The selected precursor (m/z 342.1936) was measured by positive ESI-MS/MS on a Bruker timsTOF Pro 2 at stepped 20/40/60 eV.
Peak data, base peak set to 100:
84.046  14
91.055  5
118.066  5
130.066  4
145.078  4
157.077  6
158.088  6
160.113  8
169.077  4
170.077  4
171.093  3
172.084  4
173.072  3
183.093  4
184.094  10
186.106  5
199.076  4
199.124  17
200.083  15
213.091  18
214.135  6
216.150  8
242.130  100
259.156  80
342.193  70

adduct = [M+H]+
neutral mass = 341.1852
precursor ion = C18H24N5O2+
fragments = 259.156 C14H19N4O+; 242.130 C14H16N3O+; 200.083 C11H10N3O+; 199.124 C13H15N2+; 84.046 C4H6NO+
formula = C18H23N5O2
rdbe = 10
groups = lactam; urea; benzene ring; pyrazole
smiles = CCCc1c(NC(=O)NC2CNC(=O)C2)cnn1-c1ccc(C)cc1
